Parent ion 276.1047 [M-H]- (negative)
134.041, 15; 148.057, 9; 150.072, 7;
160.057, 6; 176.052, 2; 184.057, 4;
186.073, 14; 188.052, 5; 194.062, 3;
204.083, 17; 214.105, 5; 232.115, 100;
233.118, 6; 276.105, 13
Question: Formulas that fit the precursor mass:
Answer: C10H19F4NOS (-1.3 ppm), C15H16FNO3 (+2.0 ppm), C12H21Cl2N3 (+2.6 ppm), C13H18F3NS (+2.8 ppm), C10H20ClN5S (-3.0 ppm); 21 CHNOPSFCl formulas within 10 ppm
Question: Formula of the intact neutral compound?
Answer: C15H16FNO3
Question: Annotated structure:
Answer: O=C(O)C1Cc2cc(F)ccc2N(C(=O)C2CCC2)C1
Question: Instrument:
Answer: Bruker timsTOF Pro 2
Question: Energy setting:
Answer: stepped 20/40/60 eV
Question: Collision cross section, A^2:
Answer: 166.4
